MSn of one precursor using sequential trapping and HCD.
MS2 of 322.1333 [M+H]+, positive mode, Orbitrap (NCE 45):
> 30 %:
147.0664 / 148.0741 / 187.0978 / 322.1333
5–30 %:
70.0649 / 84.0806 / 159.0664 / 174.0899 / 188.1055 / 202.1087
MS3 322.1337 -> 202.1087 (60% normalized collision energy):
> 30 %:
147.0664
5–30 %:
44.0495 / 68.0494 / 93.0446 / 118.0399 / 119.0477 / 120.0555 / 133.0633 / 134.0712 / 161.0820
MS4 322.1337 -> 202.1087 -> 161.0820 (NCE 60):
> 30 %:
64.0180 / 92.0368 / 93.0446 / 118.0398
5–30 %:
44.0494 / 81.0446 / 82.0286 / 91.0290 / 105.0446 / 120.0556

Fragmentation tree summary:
C14H20N5O2S+ -(C4H8O2S)-> C10H12N5+ -(C2H3N)-> C8H9N4+
{"formula": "C14H19N5O2S", "smiles": "CN(C1CCN(c2ncnc3[nH]ccc23)C1)S(=O)(=O)C1CC1"}
